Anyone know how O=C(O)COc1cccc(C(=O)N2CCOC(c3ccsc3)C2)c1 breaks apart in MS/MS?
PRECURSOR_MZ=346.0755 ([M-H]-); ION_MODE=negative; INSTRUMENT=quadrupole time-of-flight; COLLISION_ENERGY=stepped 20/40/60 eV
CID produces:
- big peaks: 288.070
- mid-size peaks: 346.075; 137.024; 93.035
- small peaks: 92.027
CCS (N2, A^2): 178.3
